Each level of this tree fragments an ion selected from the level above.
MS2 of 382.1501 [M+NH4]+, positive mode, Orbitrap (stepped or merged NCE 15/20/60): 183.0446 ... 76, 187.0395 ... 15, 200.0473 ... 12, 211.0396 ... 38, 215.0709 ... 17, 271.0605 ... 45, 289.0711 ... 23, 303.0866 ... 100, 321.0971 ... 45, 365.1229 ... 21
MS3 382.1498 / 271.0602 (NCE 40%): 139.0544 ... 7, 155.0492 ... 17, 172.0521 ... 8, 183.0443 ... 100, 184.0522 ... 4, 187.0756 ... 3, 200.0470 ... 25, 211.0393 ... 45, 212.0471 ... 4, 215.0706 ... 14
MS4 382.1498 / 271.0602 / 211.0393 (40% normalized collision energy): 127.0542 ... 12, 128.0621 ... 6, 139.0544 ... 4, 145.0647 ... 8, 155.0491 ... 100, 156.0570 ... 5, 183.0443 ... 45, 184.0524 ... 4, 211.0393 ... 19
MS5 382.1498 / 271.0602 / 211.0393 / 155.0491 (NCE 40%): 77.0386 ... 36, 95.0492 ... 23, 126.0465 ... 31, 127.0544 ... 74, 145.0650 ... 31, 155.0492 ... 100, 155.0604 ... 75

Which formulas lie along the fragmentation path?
C18H24NO8+, minus C3H13NO3 gives C15H11O5+, minus C2H4O2 gives C13H7O3+, minus C2O2 gives C11H7O+
{"formula": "C18H20O8", "smiles": "COC(=O)CC1CC2(C(=O)c3c(O)cccc3C2(O)C(=O)OC)C(C)O1"}
